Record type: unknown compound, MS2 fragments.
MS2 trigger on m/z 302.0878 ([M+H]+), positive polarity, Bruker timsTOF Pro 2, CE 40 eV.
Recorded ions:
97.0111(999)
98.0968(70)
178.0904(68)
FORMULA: C13H19NO3S2
GROUPS: amide, thiophene
SMILES: CCCN(C(=O)Cc1cccs1)C1CCS(=O)(=O)C1
